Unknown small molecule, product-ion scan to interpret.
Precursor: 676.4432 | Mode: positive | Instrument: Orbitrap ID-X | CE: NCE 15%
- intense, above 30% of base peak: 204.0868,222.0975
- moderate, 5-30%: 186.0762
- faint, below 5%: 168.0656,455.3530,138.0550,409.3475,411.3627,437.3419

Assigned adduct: [M+H]+. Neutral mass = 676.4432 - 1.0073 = 675.4359 Da.
Exam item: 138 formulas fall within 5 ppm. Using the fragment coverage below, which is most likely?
C28H61F3N9O2PS +0.1 ppm, 100%
C30H59FN9O5P -0.2 ppm, 100%
C33H58N9O4P +1.5 ppm, 100%
C38H61NO9 +1.9 ppm, 100%
Tied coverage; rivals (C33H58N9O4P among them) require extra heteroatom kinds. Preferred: C38H61NO9, +1.9 ppm, RDBE 9.
Working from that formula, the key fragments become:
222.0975 C8H16NO6+, loss of C30H46O3
204.0868 C8H14NO5+, loss of C30H48O4; HexNAc oxonium
186.0762 C8H12NO4+, loss of C30H50O5
168.0656 C8H10NO3+, loss of C30H52O6
Structural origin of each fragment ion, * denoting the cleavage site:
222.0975 *OC1OC(CO)C(O)C(O)C1NC(C)=O
204.0868 *C1OC(CO)C(O)C(O)C1NC(C)=O
Assigned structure CC(=O)NC1C(OC2CCC3(C)C(CCC4(C)C3CC=C3C5CC(C)(C)CCC5(C(=O)O)C(O)CC34C)C2(C)C)OC(CO)C(O)C1O; molecular formula C38H61NO9.
Which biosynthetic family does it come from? Terpenoids > Triterpenoids
